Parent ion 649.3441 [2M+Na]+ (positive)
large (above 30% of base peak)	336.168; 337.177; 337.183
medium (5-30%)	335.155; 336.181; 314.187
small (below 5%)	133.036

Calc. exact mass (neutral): 313.1790
State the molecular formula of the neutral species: C18H23N3O2
Fragment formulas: 336.168 C18H23N3NaO2+
MS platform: Bruker timsTOF Pro 2
Which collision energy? 20/40/60 eV combined
Collision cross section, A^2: 270.6
